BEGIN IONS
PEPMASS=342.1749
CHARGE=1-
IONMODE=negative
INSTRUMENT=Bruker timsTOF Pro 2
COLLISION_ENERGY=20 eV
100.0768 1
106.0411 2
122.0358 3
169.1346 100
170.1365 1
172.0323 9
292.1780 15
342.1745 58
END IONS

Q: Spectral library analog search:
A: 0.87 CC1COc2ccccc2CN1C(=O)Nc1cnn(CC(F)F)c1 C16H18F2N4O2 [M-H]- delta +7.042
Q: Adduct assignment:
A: [M-H]-
Q: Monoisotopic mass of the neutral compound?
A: 343.1820
Q: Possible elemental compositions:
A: C15H23F2N5O2 (+0.6 ppm), C15H31F2NOS2 (+1.9 ppm), C12H30ClN5O2S (+3.8 ppm), C13H29NO9 (-6.0 ppm); 36 CHNOPSFCl formulas within 10 ppm
Q: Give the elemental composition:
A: C15H23F2N5O2
Q: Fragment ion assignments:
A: 292.1780 C14H22N5O2-; 172.0323 C6H4F2N3O-; 169.1346 C9H17N2O-; 122.0358 C5H4N3O-
Q: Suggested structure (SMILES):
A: C(=O)(NCc1nccn1C(F)F)N1CCN(C(=O)C(C)(C)C)CC1
Q: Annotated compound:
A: N-{[1-(difluoromethyl)-1H-imidazol-2-yl]methyl}-4-(2,2-dimethylpropanoyl)piperazine-1-carboxamide
